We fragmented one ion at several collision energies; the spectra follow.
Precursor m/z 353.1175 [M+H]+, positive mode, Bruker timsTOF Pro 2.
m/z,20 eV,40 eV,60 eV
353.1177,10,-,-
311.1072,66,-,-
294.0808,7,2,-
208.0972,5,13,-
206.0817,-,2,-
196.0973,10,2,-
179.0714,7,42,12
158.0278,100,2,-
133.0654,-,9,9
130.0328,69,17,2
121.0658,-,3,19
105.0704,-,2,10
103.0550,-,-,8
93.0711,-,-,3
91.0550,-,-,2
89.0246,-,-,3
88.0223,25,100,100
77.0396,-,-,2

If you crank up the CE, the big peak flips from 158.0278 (C6H8NO2S+) to 88.0223 (C3H6NS+).
{"fragments": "311.1072 C14H19N2O4S+, 208.0972 C11H14NO3+, 179.0714 C10H11O3+, 158.0278 C6H8NO2S+, 130.0328 C5H8NOS+, 121.0658 C8H9O+, 105.0704 C8H9+, 88.0223 C3H6NS+", "formula": "C16H20N2O5S", "smiles": "CC(=O)N1CSCC1C(=O)NCCc1ccc(OCC(=O)O)cc1"}
